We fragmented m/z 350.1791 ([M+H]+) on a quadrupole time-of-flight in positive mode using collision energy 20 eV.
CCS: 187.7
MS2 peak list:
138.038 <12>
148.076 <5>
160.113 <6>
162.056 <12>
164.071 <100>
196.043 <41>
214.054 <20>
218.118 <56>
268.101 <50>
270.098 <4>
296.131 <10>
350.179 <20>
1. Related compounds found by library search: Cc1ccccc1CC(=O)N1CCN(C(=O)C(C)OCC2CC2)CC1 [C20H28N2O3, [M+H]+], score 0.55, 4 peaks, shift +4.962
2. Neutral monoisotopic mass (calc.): 349.1712
3. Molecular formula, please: C19H27NO3S
4. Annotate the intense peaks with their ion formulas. 268.101 C13H18NO3S+, 218.118 C13H16NO2+, 164.071 C9H10NO2+
5. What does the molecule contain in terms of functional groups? amide, benzene ring
6. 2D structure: N(C(=O)COCC1CC1)c1cccc(CS(=O)C2CCCCC2)c1
